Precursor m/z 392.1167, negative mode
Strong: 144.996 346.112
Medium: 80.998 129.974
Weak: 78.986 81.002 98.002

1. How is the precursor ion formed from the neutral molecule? [M+HCOO]-
2. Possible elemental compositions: C18H21NO4S (-1.8 ppm), C13H21F4NO3S (+1.9 ppm), C13H27ClFNO2S2 (+8.4 ppm); 73 CHNOPSFCl formulas within 10 ppm
3. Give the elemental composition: C18H21NO4S
4. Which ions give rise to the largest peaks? 346.112 C18H20NO4S-; 144.996 C5H5O3S-; 129.974 C4H2O3S-
5. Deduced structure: CC1(C)CC1(CNC(=O)c1ccc(S(C)(=O)=O)o1)c1ccccc1
6. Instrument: Bruker timsTOF Pro 2
7. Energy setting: stepped 20/40/60 eV
8. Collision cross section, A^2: 191.5
